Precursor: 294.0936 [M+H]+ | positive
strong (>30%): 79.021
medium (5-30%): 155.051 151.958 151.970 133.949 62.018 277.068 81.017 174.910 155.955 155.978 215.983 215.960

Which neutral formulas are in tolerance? C15H13F2NO3 (-0.1 ppm), C9H15N3O8 (+1.4 ppm), C8H19ClF2N3O2P (-2.8 ppm), C10H14ClF2N5O (+2.8 ppm); 23 CHNOPSFCl formulas within 5 ppm. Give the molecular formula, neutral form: C15H13F2NO3. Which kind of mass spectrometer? Orbitrap ID-X. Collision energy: NCE 30.
